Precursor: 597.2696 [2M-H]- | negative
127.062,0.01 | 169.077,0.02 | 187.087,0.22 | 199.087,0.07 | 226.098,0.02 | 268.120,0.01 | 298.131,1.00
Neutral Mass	299.1382
Formula	C15H17N5O2
Smiles	Cc1ccc2[nH]c(C(=O)NCc3nnc(CO)[nH]3)cc2c1C
Instrument	Bruker timsTOF Pro 2
Collision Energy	20/40/60 eV combined
Ccs	288.3
